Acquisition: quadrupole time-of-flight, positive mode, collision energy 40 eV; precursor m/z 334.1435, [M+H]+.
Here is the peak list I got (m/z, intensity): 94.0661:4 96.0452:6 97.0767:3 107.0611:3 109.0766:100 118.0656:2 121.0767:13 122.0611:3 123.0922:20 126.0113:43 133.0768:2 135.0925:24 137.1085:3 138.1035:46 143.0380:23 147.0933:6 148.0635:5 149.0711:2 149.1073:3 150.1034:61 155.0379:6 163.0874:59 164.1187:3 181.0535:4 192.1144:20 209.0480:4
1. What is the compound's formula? C16H20ClN5O
2. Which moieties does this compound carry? amide, secondary amine, pyridine, pyrrolidine, pyrazole, aryl chloride
3. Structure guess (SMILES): Cc1c(C2CNCC2C(=O)NCc2ccc(Cl)cn2)cnn1C
4. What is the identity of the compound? (3R,4S)-N-[(5-chloropyridin-2-yl)methyl]-4-(1,5-dimethyl-1H-pyrazol-4-yl)pyrrolidine-3-carboxamide
